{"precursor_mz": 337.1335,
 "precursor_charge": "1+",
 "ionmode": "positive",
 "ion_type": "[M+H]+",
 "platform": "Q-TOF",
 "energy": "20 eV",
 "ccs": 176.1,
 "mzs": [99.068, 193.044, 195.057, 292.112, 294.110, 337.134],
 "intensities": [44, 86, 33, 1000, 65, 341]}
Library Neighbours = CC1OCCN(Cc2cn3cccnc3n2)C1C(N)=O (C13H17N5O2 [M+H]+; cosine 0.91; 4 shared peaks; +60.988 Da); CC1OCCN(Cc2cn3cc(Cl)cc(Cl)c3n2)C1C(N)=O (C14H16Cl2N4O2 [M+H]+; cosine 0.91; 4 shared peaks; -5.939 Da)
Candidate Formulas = C15H18ClFN6 (-1.0 ppm), C15H20N4O3S (+1.8 ppm), C13H17FN8S (-5.6 ppm), C10H20F4N4O2S (+5.7 ppm), C11H24Cl2F2N4O (-9.8 ppm); 66 CHNOPSFCl formulas within 10 ppm
Formula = C15H20N4O3S
Fragments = 292.112 C14H18N3O2S+; 193.044 C9H9N2OS+
Smiles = C1(C)OCCN(Cc2nc3sc(C)c(C)c3c(=O)[nH]2)C1C(N)=O
